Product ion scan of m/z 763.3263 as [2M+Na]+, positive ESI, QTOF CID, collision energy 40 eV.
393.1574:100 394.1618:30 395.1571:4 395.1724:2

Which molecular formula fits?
C24H22N2O2
Which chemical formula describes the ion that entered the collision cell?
C48H44N4NaO4+
Degree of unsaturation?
15
